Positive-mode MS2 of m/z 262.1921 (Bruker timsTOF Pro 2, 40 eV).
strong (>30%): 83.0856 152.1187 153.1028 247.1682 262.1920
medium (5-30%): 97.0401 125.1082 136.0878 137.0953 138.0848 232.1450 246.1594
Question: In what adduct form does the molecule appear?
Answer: [M+H]+
Question: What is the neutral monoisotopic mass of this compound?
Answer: 261.1841
Question: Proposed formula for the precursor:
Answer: C15H24N3O+
Question: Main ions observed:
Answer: 247.1682 C14H21N3O+; 152.1187 C8H14N3+; 83.0856 C6H11+
Question: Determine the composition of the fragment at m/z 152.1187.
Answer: C8H14N3+
Question: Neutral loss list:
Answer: CH3 (a methyl radical) to 247.1682
Question: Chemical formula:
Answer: C15H23N3O
Question: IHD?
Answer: 6
Question: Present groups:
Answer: amide, pyrimidine
Question: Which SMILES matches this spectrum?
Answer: CC1(C(=O)Nc2cnc(C(C)(C)C)nc2)CCCC1
